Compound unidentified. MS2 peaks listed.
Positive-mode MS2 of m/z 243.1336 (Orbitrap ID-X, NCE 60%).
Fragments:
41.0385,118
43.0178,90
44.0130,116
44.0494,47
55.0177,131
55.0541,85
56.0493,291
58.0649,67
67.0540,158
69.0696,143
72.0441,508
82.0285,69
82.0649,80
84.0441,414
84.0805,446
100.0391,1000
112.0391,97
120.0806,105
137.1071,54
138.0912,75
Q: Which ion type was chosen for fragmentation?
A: [M+H]+
Q: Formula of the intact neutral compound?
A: C11H18N2O4
Q: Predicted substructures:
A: amide; imide
Q: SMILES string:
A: CC(=O)N(O)CCCCCN1C(=O)CCC1=O
Q: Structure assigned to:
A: UNII-73HDP58ZFK
